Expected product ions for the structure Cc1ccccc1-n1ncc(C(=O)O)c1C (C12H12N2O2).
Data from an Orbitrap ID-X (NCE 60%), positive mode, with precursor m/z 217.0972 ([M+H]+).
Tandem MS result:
strong (>30%): 91.0540 [C7H7+] 117.0572 130.0651 131.0729 65.0384
medium (5-30%): 132.0807 144.0807 103.0541
